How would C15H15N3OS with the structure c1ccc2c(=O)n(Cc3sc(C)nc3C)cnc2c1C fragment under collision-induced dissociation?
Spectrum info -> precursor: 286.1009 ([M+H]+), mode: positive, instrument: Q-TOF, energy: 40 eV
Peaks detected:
68.049 83
85.010 248
126.038 999
143.061 98
144.044 31
161.071 156
177.048 32
200.118 64
211.086 92
212.094 49
286.101 49
